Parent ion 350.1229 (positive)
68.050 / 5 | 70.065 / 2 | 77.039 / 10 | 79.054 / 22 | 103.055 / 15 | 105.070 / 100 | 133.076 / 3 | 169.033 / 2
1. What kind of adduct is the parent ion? [M+H]+
2. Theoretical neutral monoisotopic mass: 349.1148
3. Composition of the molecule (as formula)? C18H20FNO3S
4. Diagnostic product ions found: 77.039 = phenyl
5. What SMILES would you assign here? C(C)c1cccc(S(=O)(=O)N2CCC(Oc3ccccc3F)C2)c1
6. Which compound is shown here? 1-(3-ethylbenzenesulfonyl)-3-(2-fluorophenoxy)pyrrolidine
7. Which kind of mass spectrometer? Bruker timsTOF Pro 2
8. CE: 40 eV
9. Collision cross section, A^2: 174.7
